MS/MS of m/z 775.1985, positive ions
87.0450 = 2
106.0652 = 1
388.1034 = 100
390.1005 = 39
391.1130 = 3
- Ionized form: [2M+H]+
- Monoisotopic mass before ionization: 387.0961
- Molecular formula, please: C17H17ClF3N3O2
- Which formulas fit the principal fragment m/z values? 388.1034 C17H18ClF3N3O2+
- Anyone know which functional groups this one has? amide, alcohol, benzene ring, imidazole, trifluoromethyl, aryl chloride
- Structural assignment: FC(F)(F)c1cc(Cl)cc(C(=O)NC2CC(Cn3ccnc3)CC2O)c1
- Instrument: Bruker timsTOF Pro 2
- Energy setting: 40 eV
- CCS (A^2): 255.0
